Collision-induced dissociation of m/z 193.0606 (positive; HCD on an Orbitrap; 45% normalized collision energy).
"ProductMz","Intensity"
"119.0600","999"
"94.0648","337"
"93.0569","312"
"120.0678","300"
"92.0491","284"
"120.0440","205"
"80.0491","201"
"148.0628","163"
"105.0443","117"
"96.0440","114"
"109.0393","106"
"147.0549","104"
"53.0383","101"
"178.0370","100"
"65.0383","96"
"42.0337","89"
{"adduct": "[M+H]+", "formula": "C9H8N2O3", "smiles": "Cn1cc(-c2ccc(C(=O)O)o2)cn1"}
